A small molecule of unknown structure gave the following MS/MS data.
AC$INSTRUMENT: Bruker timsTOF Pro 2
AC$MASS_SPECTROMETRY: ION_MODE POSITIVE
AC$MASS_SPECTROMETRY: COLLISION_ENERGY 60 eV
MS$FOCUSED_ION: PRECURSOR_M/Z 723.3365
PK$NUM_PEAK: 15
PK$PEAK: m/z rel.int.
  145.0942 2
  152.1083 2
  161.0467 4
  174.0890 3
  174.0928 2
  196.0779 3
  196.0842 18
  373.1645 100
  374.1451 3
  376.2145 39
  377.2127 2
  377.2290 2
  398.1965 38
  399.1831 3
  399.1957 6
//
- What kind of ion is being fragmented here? [2M+Na]+
- Mass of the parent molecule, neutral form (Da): 350.1743
- Precursor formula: C40H44N8NaO4+
- Which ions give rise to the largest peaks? 373.1645 C20H22N4NaO2+, 196.0842 C10H11N3Na+, 174.0890 C9H13NNaO+
- Determine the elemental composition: C20H22N4O2
- Key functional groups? methoxy; urea; benzene ring; pyrazole
- Assigned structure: COc1cccc(CCNC(=O)Nc2nn(C)cc2-c2ccccc2)c1
